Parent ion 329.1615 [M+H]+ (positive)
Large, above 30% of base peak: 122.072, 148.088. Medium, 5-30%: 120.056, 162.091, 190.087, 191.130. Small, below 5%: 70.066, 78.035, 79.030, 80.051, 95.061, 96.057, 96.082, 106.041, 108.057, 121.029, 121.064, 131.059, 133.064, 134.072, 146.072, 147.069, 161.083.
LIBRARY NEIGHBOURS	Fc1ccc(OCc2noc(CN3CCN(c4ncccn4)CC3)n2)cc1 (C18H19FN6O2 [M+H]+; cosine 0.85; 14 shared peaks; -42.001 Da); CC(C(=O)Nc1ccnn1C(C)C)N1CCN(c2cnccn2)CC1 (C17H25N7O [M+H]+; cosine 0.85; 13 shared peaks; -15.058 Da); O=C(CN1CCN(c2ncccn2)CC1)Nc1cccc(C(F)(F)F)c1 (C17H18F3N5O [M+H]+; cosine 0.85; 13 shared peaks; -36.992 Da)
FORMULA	C17H20N4O3
FRAGMENTS	191.130 C10H15N4+; 190.087 C11H12NO2+; 162.091 C10H12NO+; 148.088 C8H10N3+; 122.072 C6H8N3+
SMILES	O=C(O)c1ccccc1OCCN1CCN(c2ncccn2)CC1
INSTRUMENT	Bruker timsTOF Pro 2
COLLISION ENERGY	40 eV
CCS	176.3
